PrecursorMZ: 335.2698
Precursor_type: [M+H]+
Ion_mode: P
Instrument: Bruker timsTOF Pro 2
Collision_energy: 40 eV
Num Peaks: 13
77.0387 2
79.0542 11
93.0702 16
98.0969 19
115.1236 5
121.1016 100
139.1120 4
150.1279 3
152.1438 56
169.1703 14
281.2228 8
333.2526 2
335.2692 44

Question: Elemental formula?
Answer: C20H34N2O2
Question: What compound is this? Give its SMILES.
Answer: O=C(NCC1CCN(CC2CC2)CC1)C1CC2CC(O)CC(C2)C1
Question: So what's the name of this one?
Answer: N-{[1-(cyclopropylmethyl)piperidin-4-yl]methyl}-7-hydroxybicyclo[3.3.1]nonane-3-carboxamide
